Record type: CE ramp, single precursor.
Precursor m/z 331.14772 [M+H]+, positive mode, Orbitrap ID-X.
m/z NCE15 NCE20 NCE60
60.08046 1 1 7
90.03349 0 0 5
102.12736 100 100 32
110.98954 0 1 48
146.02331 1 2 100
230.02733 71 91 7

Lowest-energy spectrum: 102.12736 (C6H16N+) on top. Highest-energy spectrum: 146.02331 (C8H4NO2+) on top.
FRAGMENTS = 230.02733 C12H8NO2S+; 146.02331 C8H4NO2+; 110.98954 C5H3OS+; 102.12736 C6H16N+
FORMULA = C18H22N2O2S
SMILES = CCCN(CCC)C(=O)c1ccccc1NC(=O)c1cccs1
NAME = N-[2-(dipropylcarbamoyl)phenyl]thiophene-2-carboxamide
